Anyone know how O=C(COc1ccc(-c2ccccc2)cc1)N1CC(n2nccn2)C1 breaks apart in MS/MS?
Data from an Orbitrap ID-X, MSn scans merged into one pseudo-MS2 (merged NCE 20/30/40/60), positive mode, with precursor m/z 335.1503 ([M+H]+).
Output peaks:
335.150[100] <C19H19N4O2+>;183.080[94] <C13H11O+>;125.082[93] <C5H9N4+>;170.073[81] <C12H10O+>;152.062[65] <C12H8+>;153.070[60] <C12H9+>;155.085[53] <C12H11+>;137.082[44] <C6H9N4+>;68.049[38] <C4H6N+>;56.049[35] <C3H6N+>;141.070[30] <C11H9+>;97.052[19] <C5H7NO+>;70.040[16] <C2H4N3+>;115.054[15];128.062[14];154.078[12] <C12H10+>;165.071[12];96.055[12] <C4H6N3+>;77.038[12] <C6H5+>;166.084[12] <C7H10N4O+>
